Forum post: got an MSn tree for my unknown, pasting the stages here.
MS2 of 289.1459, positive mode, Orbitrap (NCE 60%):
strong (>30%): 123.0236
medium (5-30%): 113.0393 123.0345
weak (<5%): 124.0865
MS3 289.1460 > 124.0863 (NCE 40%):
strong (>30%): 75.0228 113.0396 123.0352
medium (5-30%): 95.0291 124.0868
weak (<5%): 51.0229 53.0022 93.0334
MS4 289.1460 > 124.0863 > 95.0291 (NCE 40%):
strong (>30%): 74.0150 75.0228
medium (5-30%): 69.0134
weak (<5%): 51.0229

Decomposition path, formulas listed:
C15H18FN4O+ -(C9H8FNO)-> C6H10N3+
ADDUCT	[M+H]+
FORMULA	C15H17FN4O
SMILES	Cn1ccnc1N1CCN(C(=O)c2ccc(F)cc2)CC1
